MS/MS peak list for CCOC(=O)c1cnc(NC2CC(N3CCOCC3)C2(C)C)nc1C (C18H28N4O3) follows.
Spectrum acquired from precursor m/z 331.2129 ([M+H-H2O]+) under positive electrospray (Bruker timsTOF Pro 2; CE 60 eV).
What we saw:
137.0718:100 96.0453:96 80.0505:33 151.0511:31 107.0613:31 123.0560:19 108.0453:14 192.0771:9
CCS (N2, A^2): 189.8
